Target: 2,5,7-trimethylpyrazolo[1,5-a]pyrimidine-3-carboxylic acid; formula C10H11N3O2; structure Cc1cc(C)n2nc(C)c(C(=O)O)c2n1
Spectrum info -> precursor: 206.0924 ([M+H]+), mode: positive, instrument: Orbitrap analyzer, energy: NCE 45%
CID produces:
+++ (30-100%) at m/z 206.0924 [C10H12N3O2+] 178.0611 [C8H8N3O2+] 133.0759 188.0818 [C10H10N3O+].
++ (5-30%) at m/z 160.0869 [C9H10N3+] 125.0707 122.0599 164.0455 94.0649 134.0710 [C7H8N3+] 92.0493.
+ (0-5%) at m/z 93.0445 107.0602 106.0651 178.0978 [C9H12N3O+].
